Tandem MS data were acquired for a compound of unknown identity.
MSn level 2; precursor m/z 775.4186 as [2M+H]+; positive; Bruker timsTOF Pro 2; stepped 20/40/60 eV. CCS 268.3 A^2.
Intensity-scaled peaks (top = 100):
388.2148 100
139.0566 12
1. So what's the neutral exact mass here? 387.2071
2. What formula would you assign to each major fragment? 388.2148 C20H27FN5O2+
3. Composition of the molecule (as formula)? C20H26FN5O2
4. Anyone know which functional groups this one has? amide; methoxy; secondary amine; benzene ring; pyrrolidine; pyrimidine; aryl fluoride
5. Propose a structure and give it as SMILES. CNC(=O)c1nc(C)c(C)c(N2CCC(NCc3ccc(OC)c(F)c3)C2)n1
